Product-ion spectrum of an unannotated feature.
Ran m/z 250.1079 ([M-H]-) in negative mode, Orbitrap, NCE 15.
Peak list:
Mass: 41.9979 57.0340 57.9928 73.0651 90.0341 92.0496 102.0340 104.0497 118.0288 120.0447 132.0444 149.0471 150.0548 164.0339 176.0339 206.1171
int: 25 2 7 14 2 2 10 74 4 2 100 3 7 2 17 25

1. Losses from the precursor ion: CO2 (carbon dioxide) to 206.1171
2. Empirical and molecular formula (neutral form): C13H17NO4
3. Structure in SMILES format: CC(C)(C)OC(=O)NC(C(=O)O)c1ccccc1
4. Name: Boc-Phg-OH
